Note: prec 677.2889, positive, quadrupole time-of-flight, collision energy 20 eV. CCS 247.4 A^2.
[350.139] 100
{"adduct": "[2M+Na]+", "formula": "C17H18FN5O", "precursor_ion": "C34H36F2N10NaO2+", "fragments": "350.139 C17H18FN5NaO+"}
